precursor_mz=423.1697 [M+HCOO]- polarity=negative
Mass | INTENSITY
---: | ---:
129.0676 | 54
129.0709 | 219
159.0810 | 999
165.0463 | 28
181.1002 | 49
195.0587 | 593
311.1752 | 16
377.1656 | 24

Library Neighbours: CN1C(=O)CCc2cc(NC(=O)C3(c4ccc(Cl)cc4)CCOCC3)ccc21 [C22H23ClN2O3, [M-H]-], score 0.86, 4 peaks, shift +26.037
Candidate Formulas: C14H30F3N2O2PS (-0.7 ppm), C20H27ClN2O3 (+1.3 ppm), C15H28Cl2N6O (+3.5 ppm), C16H23FN8S (-9.4 ppm); 84 CHNOPSFCl formulas within 10 ppm
Formula: C20H27ClN2O3
Fragments: 195.0587 C11H12ClO-; 159.0810 C11H11O-; 129.0709 C10H9-; 129.0676 C5H9N2O2-
Smiles: C1CC(CNC(=O)CNC(=O)C2CCCC2)(c2ccc(Cl)cc2)CCO1
Instrument: Bruker timsTOF Pro 2
Collision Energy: 60 eV
Ccs: 198.9
